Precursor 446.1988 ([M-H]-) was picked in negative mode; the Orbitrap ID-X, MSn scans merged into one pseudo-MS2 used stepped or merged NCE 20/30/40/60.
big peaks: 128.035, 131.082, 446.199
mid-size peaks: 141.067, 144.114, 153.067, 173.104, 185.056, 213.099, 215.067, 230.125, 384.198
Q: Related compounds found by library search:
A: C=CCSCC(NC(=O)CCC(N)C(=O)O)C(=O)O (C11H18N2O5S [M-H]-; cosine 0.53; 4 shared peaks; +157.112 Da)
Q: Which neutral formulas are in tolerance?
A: C19H40Cl2NO4P (-2.5 ppm), C23H25F4N5 (+3.3 ppm), C16H29N7O8 (-3.8 ppm), C18H39FNO4PS2 (+4.2 ppm), C14H32Cl2FN9O2 (+4.6 ppm); 71 CHNOPSFCl formulas within 5 ppm
Q: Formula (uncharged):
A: C16H29N7O8
Q: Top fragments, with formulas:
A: 185.056 C7H9N2O4-; 131.082 C5H11N2O2-; 128.035 C5H6NO3-
Q: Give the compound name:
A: Arg-gly-glu-ser
Q: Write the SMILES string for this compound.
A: C(NC(=O)C(N)CCCN=C(N)N)C(=O)NC(CCC(=O)O)C(=O)NC(CO)C(=O)O
